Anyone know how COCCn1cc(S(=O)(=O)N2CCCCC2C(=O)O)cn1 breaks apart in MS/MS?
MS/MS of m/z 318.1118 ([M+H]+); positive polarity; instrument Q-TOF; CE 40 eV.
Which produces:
over 30%: 189.034
5 to 30%: 84.081 / 130.992 / 164.038 / 191.032
up to 5%: 86.060 / 95.061 / 141.065 / 157.009 / 159.023 / 272.107
Ion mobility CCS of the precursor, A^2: 170.7
